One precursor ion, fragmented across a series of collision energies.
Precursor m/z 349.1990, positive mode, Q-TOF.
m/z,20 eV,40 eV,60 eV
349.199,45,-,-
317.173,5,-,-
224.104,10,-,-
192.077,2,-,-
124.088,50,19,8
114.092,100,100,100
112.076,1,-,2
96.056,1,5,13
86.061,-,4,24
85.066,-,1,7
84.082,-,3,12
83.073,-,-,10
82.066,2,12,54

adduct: [M+H]+
fragments: 224.104 C10H14N3O3+; 124.088 C6H10N3+; 114.092 C6H12NO+; 96.056 C4H6N3+; 86.061 C4H8NO+; 84.082 C5H10N+; 82.066 C5H8N+
formula: C16H24N6O3
smiles: CCn1nc(C)c(CNC(=O)c2coc(CN3CCC(OC)C3)n2)n1
